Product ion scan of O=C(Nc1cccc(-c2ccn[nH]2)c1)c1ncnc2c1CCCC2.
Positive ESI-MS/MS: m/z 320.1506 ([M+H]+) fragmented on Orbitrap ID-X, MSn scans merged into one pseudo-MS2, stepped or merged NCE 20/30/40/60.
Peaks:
[51.0229,121] [63.0228,89] [77.0385,372][C6H5+] [79.0541,604][C6H7+] [89.0384,404] [95.0490,258] [106.0650,274] [116.0494,267][C8H6N+] [118.0524,212][C7H6N2+] [133.0759,999][C8H9N2+] [142.0525,88][C9H6N2+] [143.0602,571][C9H7N2+] [161.0708,173][C9H9N2O+] [179.0814,993] [283.0979,134] [284.1058,108] [285.1135,916] [302.1400,972][C18H16N5+] [320.1497,267][C18H18N5O+]
